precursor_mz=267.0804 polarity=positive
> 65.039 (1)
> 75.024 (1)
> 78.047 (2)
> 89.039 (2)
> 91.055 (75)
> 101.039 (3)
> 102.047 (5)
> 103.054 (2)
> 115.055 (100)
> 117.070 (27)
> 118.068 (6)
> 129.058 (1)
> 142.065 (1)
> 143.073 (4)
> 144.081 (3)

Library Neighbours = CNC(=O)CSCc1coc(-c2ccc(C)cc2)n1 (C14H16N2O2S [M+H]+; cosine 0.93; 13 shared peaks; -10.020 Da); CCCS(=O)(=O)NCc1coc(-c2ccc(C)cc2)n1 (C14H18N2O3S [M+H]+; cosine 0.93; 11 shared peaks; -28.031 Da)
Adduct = [M+H]+
Neutral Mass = 266.0725
Candidate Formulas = C12H14N2O3S (+2.3 ppm), C11H16ClFO4 (+3.8 ppm), C12H14F4S (-7.9 ppm), C5H14F3N4O3P (-9.2 ppm); 32 CHNOPSFCl formulas within 10 ppm
Formula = C12H14N2O3S
Fragments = 143.073 C10H9N+, 91.055 C7H7+
Smiles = Cc1ccc(-c2nc(CNS(C)(=O)=O)co2)cc1
Name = N-{[2-(4-methylphenyl)-1,3-oxazol-4-yl]methyl}methanesulfonamide
Instrument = Bruker timsTOF Pro 2
Collision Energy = 60 eV
Ccs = 157.5
